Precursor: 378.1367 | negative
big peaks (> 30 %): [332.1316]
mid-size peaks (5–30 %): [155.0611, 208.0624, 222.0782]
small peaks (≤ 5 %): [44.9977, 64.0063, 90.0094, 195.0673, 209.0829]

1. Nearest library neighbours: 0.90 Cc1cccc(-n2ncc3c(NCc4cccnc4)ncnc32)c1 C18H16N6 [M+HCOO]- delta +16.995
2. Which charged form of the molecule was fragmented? [M+HCOO]-
3. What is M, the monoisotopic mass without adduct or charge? 333.1390
4. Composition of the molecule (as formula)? C19H16FN5
5. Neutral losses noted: CH2O2 (formic acid from the adduct) to 332.1316
6. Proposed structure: Cc1ccccc1-n1ncc2c(NCc3ccc(F)cc3)ncnc21
7. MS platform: Orbitrap ID-X
8. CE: merged NCE 15/20/60
